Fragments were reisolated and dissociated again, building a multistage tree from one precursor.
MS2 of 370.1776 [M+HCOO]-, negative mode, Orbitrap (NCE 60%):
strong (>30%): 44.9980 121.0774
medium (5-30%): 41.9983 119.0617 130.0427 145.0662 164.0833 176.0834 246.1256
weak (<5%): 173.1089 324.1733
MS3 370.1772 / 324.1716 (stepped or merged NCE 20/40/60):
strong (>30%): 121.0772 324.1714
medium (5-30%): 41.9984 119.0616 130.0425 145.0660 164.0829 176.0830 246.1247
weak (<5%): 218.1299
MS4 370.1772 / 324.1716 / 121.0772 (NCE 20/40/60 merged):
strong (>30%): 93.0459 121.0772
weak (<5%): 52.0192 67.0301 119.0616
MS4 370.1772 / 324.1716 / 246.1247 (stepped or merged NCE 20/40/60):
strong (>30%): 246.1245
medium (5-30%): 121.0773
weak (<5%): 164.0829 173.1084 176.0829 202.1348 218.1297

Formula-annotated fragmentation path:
C20H24N3O4-, minus CH2O2 gives C19H22N3O2-, minus C12H13NO2 gives C7H9N2-
C20H24N3O4-, minus CH2O2 gives C19H22N3O2-, minus C6H6 gives C13H16N3O2-
FORMULA	C19H23N3O2
SMILES	O=C(NCC1(C(O)c2ccccc2)CC1)c1n[nH]c2c1CCCC2
